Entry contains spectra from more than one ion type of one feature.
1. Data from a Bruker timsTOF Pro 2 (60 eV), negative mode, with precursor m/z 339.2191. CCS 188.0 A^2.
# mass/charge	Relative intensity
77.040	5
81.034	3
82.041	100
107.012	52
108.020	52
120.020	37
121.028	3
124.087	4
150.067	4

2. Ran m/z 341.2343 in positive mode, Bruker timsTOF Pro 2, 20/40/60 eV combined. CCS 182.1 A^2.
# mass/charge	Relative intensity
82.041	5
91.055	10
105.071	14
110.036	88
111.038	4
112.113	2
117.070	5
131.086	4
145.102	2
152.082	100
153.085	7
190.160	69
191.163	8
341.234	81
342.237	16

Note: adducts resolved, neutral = 340.2264 from 339.2191 as [M-H]-; 340.2270 from 341.2343 as [M+H]+.
- Suggest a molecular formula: C20H28N4O
- Fragmentation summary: from the [M+H]+ precursor, 190.160 C13H20N+; 152.082 C7H10N3O+; 110.036 C4H4N3O+; 105.071 C8H9+; 91.055 C7H7+
- Elucidated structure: CCCn1nccc1NC(=O)N1CCCC(C)(c2ccccc2)CC1
